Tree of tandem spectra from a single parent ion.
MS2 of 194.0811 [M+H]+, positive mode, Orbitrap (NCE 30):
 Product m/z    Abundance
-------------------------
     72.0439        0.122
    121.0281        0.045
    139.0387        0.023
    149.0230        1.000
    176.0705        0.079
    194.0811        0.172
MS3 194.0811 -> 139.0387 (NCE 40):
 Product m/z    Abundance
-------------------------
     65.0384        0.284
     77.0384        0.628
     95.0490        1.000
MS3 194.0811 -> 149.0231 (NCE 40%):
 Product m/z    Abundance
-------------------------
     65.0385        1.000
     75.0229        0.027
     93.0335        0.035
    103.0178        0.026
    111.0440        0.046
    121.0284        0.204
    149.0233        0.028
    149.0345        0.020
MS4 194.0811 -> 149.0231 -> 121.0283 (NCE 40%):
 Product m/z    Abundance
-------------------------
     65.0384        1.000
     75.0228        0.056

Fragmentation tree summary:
C10H12NO3+ -(C3H5N)-> C7H7O3+
C10H12NO3+ -(C2H7N)-> C8H5O3+ -(CO)-> C7H5O2+
FORMULA: C10H11NO3
NAME: 3-(dimethylcarbamoyl)benzoic acid
SMILES: CN(C)C(=O)c1cccc(C(=O)O)c1
